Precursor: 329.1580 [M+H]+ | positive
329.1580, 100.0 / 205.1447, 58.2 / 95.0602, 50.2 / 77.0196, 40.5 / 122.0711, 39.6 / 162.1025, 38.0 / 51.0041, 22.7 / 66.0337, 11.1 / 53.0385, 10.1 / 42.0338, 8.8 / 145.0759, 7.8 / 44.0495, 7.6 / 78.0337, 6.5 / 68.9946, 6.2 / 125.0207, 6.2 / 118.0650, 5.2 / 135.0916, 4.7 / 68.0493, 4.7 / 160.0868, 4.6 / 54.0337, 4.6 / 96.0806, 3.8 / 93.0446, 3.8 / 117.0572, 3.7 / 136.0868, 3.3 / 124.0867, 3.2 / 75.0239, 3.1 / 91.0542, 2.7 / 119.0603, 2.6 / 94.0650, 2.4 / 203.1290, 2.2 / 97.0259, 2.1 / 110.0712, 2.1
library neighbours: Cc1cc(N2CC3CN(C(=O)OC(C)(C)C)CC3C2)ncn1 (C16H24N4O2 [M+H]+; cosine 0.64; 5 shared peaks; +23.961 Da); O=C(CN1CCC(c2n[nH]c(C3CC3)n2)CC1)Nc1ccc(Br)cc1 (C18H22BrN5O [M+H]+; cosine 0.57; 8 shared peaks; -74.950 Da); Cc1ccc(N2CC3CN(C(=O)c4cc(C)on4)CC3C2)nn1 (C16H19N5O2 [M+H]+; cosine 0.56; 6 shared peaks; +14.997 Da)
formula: C15H19F3N4O
smiles: Cc1cc(N2CC3CN(C(=O)CCC(F)(F)F)CC3C2)ncn1
instrument: Orbitrap ID-X, MSn scans merged into one pseudo-MS2
collision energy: NCE 20/40/60 merged
